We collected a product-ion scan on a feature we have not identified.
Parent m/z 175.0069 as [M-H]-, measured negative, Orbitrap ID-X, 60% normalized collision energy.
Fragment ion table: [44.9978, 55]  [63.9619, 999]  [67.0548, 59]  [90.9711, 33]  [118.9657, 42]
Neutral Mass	176.0143
Fragments	67.0548 C5H7-, 63.9619 O2S-, 44.9978 CHO2-
Formula	C6H8O4S
Rdbe	3
Smiles	O=C(O)C1C2CS(=O)(=O)CC21
